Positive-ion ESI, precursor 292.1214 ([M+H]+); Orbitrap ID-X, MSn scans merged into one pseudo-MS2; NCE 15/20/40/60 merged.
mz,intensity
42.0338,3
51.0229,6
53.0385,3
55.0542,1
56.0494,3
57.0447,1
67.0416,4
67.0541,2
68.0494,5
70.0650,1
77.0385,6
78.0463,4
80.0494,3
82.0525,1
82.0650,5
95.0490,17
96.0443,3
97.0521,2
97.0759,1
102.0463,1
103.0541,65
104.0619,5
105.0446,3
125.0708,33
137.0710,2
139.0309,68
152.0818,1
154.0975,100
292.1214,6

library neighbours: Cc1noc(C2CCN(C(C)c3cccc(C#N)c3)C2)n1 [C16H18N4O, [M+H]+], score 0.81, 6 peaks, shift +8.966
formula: C15H18ClN3O
precursor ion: C15H19ClN3O+
fragments: 154.0975 C7H12N3O+, 139.0309 C8H8Cl+, 103.0541 C8H7+
groups: tertiary amine, benzene ring, pyrazole, aryl chloride
smiles: CC(c1ccc(Cl)cc1)N1CCc2c(n(C)[nH]c2=O)C1
